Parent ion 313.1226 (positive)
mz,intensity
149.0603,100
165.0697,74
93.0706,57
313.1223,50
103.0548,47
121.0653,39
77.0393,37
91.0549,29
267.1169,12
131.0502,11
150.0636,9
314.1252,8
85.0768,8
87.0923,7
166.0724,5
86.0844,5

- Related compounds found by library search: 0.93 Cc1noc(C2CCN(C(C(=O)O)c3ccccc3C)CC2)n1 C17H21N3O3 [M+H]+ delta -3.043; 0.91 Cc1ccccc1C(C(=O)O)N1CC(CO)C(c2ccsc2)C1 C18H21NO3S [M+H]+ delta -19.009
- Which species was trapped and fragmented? [M+H]+
- neutral_monoisotopic_mass: 312.1144
- Formula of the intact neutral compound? C14H20N2O4S
- Which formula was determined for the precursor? C14H21N2O4S+
- Write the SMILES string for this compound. Cc1ccccc1C(C(=O)O)N1CCN(S(C)(=O)=O)CC1
- MS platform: Bruker timsTOF Pro 2
- Energy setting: 20/40/60 eV combined
- Collision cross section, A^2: 170.6
